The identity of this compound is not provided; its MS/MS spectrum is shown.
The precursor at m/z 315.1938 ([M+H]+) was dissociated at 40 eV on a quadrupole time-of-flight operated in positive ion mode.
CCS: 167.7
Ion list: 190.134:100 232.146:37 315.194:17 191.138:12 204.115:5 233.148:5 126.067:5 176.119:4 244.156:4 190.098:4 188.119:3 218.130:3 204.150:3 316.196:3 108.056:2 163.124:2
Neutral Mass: 314.1855
Precursor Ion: C16H23N6O+
Fragments: 232.146 C13H18N3O+; 204.115 C11H14N3O+; 190.134 C11H16N3+; 176.119 C10H14N3+; 126.067 C5H8N3O+
Formula: C16H22N6O
Rdbe: 9
Groups: morpholine; pyrimidine
Smiles: Cn1cnnc1C1CN(c2ncnc3c2CCCCC3)CCO1
